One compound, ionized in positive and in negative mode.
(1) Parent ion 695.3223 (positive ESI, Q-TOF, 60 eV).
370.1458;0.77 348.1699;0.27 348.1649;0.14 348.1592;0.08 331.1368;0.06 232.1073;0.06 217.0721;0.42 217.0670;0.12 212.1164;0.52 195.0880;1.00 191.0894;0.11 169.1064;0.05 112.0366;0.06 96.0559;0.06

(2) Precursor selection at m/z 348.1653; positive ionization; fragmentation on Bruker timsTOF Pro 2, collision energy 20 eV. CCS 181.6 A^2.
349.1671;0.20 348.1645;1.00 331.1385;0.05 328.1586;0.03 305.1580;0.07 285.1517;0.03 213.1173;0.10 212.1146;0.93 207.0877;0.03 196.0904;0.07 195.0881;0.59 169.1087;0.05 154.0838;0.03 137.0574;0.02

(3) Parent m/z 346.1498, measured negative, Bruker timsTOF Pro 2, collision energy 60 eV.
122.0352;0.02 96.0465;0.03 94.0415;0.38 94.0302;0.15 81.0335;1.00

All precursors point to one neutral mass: 347.1575 from 695.3223 as [2M+H]+; 347.1580 from 348.1653 as [M+H]+; 347.1571 from 346.1498 as [M-H]-.
What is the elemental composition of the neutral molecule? C14H20F3N5O2. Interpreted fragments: from the [2M+H]+ precursor, 217.0721 C10H9N4O2+, 195.0880 C8H11N4O2+, 96.0559 C4H6N3+. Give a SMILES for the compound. C1CC1C(C)(NC(=O)Nc1ccn(CC(=O)N(C)C)n1)C(F)(F)F.
